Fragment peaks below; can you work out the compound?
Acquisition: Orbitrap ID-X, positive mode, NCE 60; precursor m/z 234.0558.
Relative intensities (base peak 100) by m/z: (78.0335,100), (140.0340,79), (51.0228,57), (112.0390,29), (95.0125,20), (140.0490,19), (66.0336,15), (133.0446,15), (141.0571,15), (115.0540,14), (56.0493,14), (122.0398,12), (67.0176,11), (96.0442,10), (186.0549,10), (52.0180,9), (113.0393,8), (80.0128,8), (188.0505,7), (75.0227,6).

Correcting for [M+H]+, the parent compound comes out at 234.0558 - 1.0073 = 233.0485 Da.
With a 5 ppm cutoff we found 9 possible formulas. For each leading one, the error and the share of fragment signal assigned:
C12H8FNO3 -1.3 ppm, 100%
C6H9FN5O2P +3.2 ppm, 81%
C15H7NO2 +3.6 ppm, 74%
On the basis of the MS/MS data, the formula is C12H8FNO3 (-1.3 ppm; 9 rings and double bonds).
Here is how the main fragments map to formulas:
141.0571 C10H7N+, loss of C2H2FO3
140.0490 C10H6N+, loss of C2H3FO3
140.0340 C6H6NO3+, loss of C6H3F
112.0390 C5H6NO2+, loss of C7H3FO
96.0442 C5H6NO+, loss of C7H3FO2
78.0335 C5H4N+, loss of C7H5FO3
66.0336 C4H4N+, loss of C8H5FO3
Taken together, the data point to O=C(O)c1ccc(Oc2ccccc2F)nc1 (C12H8FNO3).
